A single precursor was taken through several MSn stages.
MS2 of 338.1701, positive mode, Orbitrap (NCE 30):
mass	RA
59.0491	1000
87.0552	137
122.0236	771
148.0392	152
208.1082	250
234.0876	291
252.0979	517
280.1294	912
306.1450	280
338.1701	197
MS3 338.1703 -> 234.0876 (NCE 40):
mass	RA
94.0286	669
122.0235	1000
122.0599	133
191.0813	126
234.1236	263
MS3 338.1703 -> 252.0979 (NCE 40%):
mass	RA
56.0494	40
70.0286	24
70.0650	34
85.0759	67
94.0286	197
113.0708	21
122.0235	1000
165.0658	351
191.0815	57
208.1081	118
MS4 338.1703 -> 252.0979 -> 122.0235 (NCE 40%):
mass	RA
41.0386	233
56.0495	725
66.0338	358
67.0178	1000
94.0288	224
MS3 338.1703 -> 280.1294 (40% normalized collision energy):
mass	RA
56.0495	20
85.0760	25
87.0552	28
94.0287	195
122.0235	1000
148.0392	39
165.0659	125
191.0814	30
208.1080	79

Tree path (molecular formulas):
C16H24N3O5+ -(C5H12O2)-> C11H12N3O3+
C16H24N3O5+ -(C5H10O)-> C11H14N3O4+ -(C5H10N2O2)-> C6H4NO2+
C16H24N3O5+ -(C3H6O)-> C13H18N3O4+
Adduct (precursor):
[M+H]+
Chemical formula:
C16H23N3O5
Canonical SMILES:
CCOC(=O)N1CCN(C(=O)c2ccnc(OCCOC)c2)CC1
